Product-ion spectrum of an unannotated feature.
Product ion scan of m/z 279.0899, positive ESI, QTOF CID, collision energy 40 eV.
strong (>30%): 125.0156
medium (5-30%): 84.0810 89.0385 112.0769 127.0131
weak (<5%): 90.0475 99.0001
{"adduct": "[M+H-NH3]+", "formula": "C14H18ClN3O2", "groups": "amide; urea; benzene ring; piperidine; aryl chloride", "name": "N3-[(2-chlorophenyl)methyl]piperidine-1,3-dicarboxamide", "smiles": "C(=O)(NCc1ccccc1Cl)C1CCCN(C(N)=O)C1"}
